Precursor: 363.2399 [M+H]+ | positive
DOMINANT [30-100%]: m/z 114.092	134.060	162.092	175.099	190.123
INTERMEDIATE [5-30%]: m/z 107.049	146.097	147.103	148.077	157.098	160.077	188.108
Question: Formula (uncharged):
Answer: C19H30N4O3
Question: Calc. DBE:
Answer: 7
Question: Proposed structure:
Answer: COc1cccc(N2CCCC(NC(=O)NCCN3CCOCC3)C2)c1
Question: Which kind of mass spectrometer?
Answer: Bruker timsTOF Pro 2
Question: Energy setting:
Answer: 60 eV
Question: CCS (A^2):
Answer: 271.3
